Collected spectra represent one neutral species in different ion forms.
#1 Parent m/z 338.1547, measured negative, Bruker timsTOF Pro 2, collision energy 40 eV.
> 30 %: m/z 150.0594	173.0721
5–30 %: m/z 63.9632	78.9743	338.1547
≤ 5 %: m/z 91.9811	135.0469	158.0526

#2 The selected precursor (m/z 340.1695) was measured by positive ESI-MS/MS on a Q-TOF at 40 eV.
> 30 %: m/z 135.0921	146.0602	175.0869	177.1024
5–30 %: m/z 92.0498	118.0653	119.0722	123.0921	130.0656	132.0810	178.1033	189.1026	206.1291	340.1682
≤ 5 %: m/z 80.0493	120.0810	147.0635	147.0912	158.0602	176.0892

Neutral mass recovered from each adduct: 339.1620 from 338.1547 as [M-H]-; 339.1622 from 340.1695 as [M+H]+.
FORMULA: C16H25N3O3S
FRAGMENTS: from the [M+H]+ precursor, 177.1024 C10H13N2O+, 175.0869 C10H11N2O+, 146.0602 C9H8NO+, 135.0921 C8H11N2+, 118.0653 C8H8N+
SMILES: C1(CNS(=O)(=O)CC(C)(C)C)CC(=O)N(C)C1c1cccnc1
